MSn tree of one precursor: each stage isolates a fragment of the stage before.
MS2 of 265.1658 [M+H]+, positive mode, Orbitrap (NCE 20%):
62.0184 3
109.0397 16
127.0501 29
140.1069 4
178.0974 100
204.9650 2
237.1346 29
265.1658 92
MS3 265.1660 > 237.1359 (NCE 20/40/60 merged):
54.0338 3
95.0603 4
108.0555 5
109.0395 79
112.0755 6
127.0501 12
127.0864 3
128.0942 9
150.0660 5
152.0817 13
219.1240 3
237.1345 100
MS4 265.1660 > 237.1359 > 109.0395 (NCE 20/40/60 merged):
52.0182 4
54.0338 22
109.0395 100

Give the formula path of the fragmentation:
C13H21N4O2+ -(C2H4)-> C11H17N4O2+ -(C6H12N2O)-> C5H5N2O+
- Which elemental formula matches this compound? C13H20N4O2
- SMILES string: Cn1ccc(C(=O)N2CCC(N3CCOCC3)C2)n1
